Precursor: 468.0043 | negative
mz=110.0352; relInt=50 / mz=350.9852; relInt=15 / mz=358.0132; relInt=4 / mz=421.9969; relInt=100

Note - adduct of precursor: [M+HCOO]-. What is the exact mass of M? 423.0057. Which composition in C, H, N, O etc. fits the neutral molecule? C17H12Cl3N5O2. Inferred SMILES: NC(=O)c1nnn(Cc2cc(Cl)c(C(=O)c3ccc(Cl)cc3)c(Cl)c2)c1N. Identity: Carboxyamidotriazole. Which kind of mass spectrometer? Orbitrap ID-X. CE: NCE 15%.
